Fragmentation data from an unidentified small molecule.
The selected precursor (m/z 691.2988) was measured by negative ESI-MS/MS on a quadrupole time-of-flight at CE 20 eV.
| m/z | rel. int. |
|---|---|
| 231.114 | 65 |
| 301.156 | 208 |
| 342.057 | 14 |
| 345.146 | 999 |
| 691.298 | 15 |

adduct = [2M-H]-
formula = C18H22N2O5
smiles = CCC1(c2ccc(NC(=O)C(C)(C)C(=O)O)cc2)CCC(=O)NC1=O
